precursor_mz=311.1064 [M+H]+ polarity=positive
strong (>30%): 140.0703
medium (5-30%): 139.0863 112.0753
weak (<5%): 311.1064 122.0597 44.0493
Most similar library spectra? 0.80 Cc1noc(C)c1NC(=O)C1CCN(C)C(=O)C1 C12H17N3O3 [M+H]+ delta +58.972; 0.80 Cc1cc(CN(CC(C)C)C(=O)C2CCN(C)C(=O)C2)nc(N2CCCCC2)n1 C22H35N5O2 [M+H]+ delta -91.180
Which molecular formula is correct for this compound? C14H18N2O4S
Which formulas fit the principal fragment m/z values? 140.0703 C7H10NO2+, 139.0863 C7H11N2O+, 112.0753 C6H10NO+
Elucidated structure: CN1CCC(C(=O)NS(=O)(=O)c2ccccc2C)CC1=O
MS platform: Orbitrap ID-X
Energy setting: NCE 20
